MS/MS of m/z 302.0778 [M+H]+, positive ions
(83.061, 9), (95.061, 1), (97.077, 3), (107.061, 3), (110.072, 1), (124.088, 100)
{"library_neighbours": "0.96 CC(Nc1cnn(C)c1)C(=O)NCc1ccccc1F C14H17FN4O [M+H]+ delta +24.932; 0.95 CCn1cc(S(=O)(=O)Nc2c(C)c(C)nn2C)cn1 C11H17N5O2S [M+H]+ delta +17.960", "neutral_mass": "301.0697", "candidate_formulas": "C15H15N3S2 (-0.7 ppm), C7H8F5N7O (-1.7 ppm), C10H7F4N7 (+2.1 ppm), C12H13F2N3O2S (+2.9 ppm), C12H16FN3OS2 (-4.5 ppm); 46 CHNOPSFCl formulas within 10 ppm", "formula": "C12H13F2N3O2S", "smiles": "Cc1nn(C)c(NS(=O)(=O)c2cccc(F)c2F)c1C", "instrument": "Bruker timsTOF Pro 2", "collision_energy": "40 eV", "ccs": "159.1"}
